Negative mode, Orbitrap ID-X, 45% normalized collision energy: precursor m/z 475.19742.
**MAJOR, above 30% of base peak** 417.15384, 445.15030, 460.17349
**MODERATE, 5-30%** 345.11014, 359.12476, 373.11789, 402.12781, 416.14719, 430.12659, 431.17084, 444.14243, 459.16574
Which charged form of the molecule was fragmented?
[M-H]-
Possible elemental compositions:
C16H26F2N10O5 (-1.8 ppm), C26H28N4O5 (-2.7 ppm), C22H24N10O3 (+3.0 ppm), C19H42ClN2O3PS2 (-3.4 ppm), C29H30ClFN2O (+3.4 ppm); 121 CHNOPSFCl formulas within 5 ppm
What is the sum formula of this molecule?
C26H28N4O5
Based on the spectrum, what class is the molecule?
Phenylpyridines
Can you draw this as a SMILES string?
c1cc(OC)ccc1-c1[nH]nc2nc(-c3ccc(OC)c(OC)c3)cc(C(=O)NCCCOC)c12
